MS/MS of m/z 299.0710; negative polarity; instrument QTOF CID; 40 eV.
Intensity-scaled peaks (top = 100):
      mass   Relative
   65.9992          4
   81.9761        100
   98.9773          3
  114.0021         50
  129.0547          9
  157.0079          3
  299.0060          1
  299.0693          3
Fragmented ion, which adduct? [M-H]-
Top-ranked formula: C12H16N2O5S
Structure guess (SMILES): COc1cc(C(=O)NCC2(C(=O)O)CCOCC2)sn1
Known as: 4-{[(3-methoxy-1,2-thiazol-5-yl)formamido]methyl}oxane-4-carboxylic acid
